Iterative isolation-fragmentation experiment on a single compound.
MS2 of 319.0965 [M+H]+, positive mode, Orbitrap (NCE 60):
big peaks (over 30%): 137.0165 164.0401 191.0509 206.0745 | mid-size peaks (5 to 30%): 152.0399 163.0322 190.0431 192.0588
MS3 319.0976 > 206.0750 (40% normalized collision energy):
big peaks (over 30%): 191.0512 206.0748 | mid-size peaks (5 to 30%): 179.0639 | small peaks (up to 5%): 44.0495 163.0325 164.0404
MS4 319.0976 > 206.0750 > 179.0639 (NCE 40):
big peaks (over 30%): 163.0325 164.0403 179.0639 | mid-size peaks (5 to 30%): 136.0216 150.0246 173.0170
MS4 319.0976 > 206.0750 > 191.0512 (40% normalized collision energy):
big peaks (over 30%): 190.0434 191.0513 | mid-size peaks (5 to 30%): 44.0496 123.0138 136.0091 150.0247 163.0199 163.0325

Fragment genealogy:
C13H15N6O2S+ -(C3H3N3O2)-> C10H12N3S+ -(CHN)-> C9H11N2S+
C13H15N6O2S+ -(C3H3N3O2)-> C10H12N3S+ -(CH3)-> C9H9N3S+
Question: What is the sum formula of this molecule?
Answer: C13H14N6O2S
Question: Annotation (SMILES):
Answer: CCc1cc2c(NCCn3cc(C(=O)O)nn3)ncnc2s1
